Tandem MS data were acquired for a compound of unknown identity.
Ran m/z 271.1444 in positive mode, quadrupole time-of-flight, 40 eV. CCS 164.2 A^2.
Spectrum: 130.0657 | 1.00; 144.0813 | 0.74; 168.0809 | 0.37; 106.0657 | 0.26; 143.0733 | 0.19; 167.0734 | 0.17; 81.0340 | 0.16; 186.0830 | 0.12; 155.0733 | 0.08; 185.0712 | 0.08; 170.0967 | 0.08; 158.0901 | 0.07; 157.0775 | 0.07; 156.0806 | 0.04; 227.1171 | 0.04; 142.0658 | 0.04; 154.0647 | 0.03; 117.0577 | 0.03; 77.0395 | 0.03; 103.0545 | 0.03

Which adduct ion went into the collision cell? [M+H]+. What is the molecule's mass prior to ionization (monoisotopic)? 270.1368. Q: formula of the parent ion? C16H19N2O2+. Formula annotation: C16H18N2O2. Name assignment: 2-{[(furan-2-yl)methyl](phenyl)amino}-N-(prop-2-en-1-yl)acetamide. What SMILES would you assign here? C=CCNC(=O)CN(Cc1ccco1)c1ccccc1.
